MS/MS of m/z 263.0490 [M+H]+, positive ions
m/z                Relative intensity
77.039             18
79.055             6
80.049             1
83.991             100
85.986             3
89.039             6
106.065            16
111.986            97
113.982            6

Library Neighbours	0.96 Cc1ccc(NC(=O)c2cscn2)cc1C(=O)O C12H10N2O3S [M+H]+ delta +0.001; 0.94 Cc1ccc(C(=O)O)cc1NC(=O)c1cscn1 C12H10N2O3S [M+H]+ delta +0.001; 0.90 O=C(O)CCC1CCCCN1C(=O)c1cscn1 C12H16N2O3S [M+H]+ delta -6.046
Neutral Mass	262.0412
Candidate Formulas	C6H9F3N2O6 (+1.7 ppm), C6H16Cl2N4OS (-1.8 ppm), C12H10N2O3S (+1.9 ppm), C12H10F4S (-8.4 ppm); 45 CHNOPSFCl formulas within 10 ppm
Formula	C12H10N2O3S
Diagnostic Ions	77.039 = phenyl
Groups	carboxylic acid; amide; benzene ring; thiazole
Smiles	c1(CC(=O)O)ccc(NC(=O)c2cscn2)cc1
Name	2-[4-(1,3-thiazole-4-amido)phenyl]acetic acid
Instrument	Bruker timsTOF Pro 2
Collision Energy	60 eV
Ccs	153.6
